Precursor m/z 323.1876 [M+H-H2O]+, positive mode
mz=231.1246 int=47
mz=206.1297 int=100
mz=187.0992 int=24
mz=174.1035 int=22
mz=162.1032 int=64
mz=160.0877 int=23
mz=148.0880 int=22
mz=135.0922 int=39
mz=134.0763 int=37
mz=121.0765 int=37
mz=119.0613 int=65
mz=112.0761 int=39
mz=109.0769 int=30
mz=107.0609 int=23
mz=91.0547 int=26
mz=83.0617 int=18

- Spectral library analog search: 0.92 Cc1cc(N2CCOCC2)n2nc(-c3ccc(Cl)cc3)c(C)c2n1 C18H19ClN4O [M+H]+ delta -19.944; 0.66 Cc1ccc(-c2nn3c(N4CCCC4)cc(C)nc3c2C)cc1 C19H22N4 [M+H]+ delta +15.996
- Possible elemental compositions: C14H27F3N4S (+0.1 ppm), C19H24N4O2 (+2.8 ppm), C16H28ClF3N2 (+4.6 ppm), C14H25ClN8 (+5.3 ppm); 36 CHNOPSFCl formulas within 10 ppm
- Provide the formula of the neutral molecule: C19H24N4O2
- Degrees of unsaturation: 10
- Compound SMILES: CC(=O)N1CCC(NC(=O)CCc2c(C)n[nH]c2C)c2ccccc21
- MS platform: Bruker timsTOF Pro 2
- Energy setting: 60 eV
- Collision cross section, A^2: 183.1
